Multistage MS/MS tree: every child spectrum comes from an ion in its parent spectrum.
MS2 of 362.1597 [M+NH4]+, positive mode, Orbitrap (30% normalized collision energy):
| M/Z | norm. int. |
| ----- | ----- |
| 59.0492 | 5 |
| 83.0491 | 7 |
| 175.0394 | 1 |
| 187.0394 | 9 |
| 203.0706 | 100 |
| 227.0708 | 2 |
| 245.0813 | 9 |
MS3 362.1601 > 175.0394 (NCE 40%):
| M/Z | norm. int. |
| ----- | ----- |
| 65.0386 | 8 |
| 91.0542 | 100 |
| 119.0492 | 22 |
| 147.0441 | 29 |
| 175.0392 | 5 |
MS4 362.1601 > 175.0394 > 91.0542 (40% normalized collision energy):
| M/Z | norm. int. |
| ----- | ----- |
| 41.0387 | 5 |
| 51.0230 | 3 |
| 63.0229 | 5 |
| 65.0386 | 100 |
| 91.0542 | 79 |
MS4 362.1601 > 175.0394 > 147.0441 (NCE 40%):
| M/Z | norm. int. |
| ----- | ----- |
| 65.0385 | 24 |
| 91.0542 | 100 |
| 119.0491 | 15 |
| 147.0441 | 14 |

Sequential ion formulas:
C19H24NO6+ -(C9H17NO3)-> C10H7O3+ -(C3O3)-> C7H7+
C19H24NO6+ -(C9H17NO3)-> C10H7O3+ -(CO)-> C9H7O2+
Formula	C19H20O6
Class	Phenylpropanoids and polyketides > Coumarins and derivatives > Pyranocoumarins
Np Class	Shikimates and Phenylpropanoids > Coumarins > Pyranocoumarins
Name	Qianhucoumarin A
Smiles	CC=C(C)C(=O)OC1c2c(ccc3ccc(=O)oc23)OC(C)(C)C1O
Main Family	Apiaceae
